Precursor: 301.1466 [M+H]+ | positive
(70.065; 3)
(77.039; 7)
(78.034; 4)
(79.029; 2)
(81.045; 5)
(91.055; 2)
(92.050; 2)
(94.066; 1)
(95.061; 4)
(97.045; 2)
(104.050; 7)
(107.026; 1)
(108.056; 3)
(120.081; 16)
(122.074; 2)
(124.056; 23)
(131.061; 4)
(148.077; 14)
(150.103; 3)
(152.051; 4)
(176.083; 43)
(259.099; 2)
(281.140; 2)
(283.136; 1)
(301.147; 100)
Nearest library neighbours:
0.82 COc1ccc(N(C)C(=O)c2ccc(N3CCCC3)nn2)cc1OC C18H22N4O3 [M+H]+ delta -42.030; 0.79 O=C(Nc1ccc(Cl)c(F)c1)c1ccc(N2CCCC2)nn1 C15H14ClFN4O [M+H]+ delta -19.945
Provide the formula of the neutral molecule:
C16H17FN4O
Annotated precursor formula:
C16H18FN4O+
Proposed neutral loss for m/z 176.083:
C7H8FN
Anything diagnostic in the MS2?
77.039 = phenyl, 70.065 = pyrrolinium (proline/pyrrolidine immonium)
Q: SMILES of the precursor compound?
Cc1cccc(F)c1NC(=O)c1ccc(N2CCCC2)nn1
Instrument:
Bruker timsTOF Pro 2
Energy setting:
stepped 20/40/60 eV
CCS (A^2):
176.9
